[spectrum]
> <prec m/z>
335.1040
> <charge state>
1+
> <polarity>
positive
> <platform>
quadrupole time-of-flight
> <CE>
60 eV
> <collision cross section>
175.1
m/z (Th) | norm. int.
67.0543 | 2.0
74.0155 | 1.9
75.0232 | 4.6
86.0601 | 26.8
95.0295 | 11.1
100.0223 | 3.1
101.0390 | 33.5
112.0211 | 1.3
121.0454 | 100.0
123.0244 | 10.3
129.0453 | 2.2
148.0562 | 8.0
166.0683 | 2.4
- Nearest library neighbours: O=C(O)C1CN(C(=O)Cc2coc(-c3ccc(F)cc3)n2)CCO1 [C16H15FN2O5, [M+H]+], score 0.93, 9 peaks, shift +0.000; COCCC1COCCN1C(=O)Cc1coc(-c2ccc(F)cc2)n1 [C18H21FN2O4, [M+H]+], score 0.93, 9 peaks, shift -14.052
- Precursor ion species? [M+H]+
- Possible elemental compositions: C16H15FN2O5 (+0.7 ppm), C14H20FO6P (-4.3 ppm), C15H20ClFO5 (-4.8 ppm), C19H15ClN4 (-5.4 ppm), C16H24ClFS2 (-7.4 ppm); 90 CHNOPSFCl formulas within 10 ppm
- Which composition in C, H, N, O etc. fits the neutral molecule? C16H15FN2O5
- What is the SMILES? O=C(O)C1COCCN1C(=O)Cc1coc(-c2ccc(F)cc2)n1
